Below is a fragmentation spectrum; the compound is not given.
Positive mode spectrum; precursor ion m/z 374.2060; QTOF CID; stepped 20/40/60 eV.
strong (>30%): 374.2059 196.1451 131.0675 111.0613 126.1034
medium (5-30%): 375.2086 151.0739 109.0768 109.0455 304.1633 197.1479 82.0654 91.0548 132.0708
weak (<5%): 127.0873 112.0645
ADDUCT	[M+H]+
NEUTRAL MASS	373.1977
FORMULA	C18H26F3N3O2
GROUPS	amide, piperidine, trifluoromethyl
SMILES	CC(C)c1nc(C2CCN(C(=O)C3CCCCC3C(F)(F)F)CC2)no1
